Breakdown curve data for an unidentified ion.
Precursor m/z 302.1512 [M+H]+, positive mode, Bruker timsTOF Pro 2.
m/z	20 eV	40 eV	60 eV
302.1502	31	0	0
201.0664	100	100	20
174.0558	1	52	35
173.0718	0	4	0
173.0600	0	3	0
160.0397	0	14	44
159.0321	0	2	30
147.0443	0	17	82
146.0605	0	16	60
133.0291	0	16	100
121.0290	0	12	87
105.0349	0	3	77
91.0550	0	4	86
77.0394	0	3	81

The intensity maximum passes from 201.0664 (C11H9N2O2+) at low energy to 133.0291 (C8H5O2+) at high energy.
Which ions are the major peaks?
201.0664 C11H9N2O2+, 174.0558 C10H8NO2+, 160.0397 C9H6NO2+, 159.0321 C9H5NO2+, 147.0443 C9H7O2+, 146.0605 C9H8NO+, 133.0291 C8H5O2+, 121.0290 C7H5O2+
Formula:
C16H19N3O3
Give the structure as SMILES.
Cn1cc(Oc2ccccc2C(=O)NC2CCCOC2)cn1
